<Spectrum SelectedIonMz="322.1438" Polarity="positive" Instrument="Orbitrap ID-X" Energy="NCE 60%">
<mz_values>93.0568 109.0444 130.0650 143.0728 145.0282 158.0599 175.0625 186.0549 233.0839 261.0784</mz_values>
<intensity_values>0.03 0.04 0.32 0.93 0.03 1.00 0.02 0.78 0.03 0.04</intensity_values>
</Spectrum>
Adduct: [M+H]+
Formula: C20H19NO3
Name: ethyl 2-[(2-methylphenoxy)methyl]quinoline-3-carboxylate
Smiles: CCOC(=O)c1cc2ccccc2nc1COc1ccccc1C
